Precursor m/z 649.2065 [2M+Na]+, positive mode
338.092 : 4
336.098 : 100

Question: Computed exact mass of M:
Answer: 313.1081
Question: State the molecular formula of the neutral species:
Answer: C15H20ClNO4
Question: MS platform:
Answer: Bruker timsTOF Pro 2
Question: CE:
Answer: 60 eV
Question: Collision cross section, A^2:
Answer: 238.8
